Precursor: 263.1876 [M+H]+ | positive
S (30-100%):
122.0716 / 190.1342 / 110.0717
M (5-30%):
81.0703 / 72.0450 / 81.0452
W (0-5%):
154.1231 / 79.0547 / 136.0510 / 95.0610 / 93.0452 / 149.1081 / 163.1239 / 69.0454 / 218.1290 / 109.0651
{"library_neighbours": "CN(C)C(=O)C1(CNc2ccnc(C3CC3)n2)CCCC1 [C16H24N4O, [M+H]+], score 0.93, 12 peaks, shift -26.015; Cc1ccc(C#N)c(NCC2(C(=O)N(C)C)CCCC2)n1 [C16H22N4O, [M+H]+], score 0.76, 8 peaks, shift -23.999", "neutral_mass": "262.1794", "candidate_formulas": "C14H22N4O (+3.7 ppm), C14H30S2 (+5.5 ppm), C11H26N4OS (-9.2 ppm); 8 CHNOPSFCl formulas within 10 ppm", "formula": "C14H22N4O", "rdbe": "6", "smiles": "Cc1nccc(NCC2(C(=O)N(C)C)CCCC2)n1", "name": "N,N-dimethyl-1-{[(2-methylpyrimidin-4-yl)amino]methyl}cyclopentane-1-carboxamide", "instrument": "Bruker timsTOF Pro 2", "collision_energy": "40 eV"}
